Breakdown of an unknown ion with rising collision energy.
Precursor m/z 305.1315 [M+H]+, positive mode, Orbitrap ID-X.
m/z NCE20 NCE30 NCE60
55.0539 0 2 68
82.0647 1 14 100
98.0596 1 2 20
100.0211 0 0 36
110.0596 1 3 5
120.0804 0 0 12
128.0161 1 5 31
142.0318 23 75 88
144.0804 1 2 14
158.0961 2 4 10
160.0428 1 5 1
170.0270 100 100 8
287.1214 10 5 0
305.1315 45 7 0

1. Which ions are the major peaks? 287.1214 C16H19N2OS+, 170.0270 C7H8NO2S+, 158.0961 C11H12N+, 144.0804 C10H10N+, 142.0318 C6H8NOS+, 128.0161 C5H6NOS+, 120.0804 C8H10N+, 100.0211 C4H6NS+
2. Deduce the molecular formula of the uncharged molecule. C16H20N2O2S
3. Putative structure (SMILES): CCc1cccc(C)c1NC(=O)CSc1nc(C)c(C)o1
